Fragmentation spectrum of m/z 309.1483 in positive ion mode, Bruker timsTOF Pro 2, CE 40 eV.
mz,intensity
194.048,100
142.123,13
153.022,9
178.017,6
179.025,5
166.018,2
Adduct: [M+H]+
Neutral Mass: 308.1404
Formula: C15H21ClN4O
Rdbe: 7
Smiles: c1nc(N(C)CCN2CCOC(C)(C)C2)c(Cl)cc1C#N
